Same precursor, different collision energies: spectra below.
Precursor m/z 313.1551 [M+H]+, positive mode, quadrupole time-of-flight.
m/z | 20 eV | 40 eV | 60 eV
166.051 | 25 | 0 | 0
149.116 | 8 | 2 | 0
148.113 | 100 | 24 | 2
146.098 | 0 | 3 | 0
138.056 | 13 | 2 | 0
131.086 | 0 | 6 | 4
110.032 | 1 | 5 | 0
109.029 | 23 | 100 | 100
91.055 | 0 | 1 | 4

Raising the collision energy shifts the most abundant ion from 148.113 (C10H14N+) to 109.029 (C6H5O2+).
Label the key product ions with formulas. 166.051 C8H8NO3+; 148.113 C10H14N+; 138.056 C7H8NO2+; 109.029 C6H5O2+. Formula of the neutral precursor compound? C18H20N2O3. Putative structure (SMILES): Cc1occc1C(=O)NCC(=O)N1Cc2ccccc2CC1C.
